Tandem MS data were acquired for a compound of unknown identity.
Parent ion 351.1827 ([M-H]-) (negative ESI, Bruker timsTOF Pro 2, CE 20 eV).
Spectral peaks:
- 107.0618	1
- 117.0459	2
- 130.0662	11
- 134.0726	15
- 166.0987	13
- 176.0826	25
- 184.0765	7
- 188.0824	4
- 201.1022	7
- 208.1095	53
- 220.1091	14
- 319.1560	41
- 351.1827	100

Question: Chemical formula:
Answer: C20H24N4O2
Question: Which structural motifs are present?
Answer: amide, methoxy, benzene ring, indole, pyrrolidine, imidazole
Question: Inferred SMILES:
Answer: COC1CC(c2ncc[nH]2)N(C(=O)CCc2c[nH]c3c(C)cccc23)C1
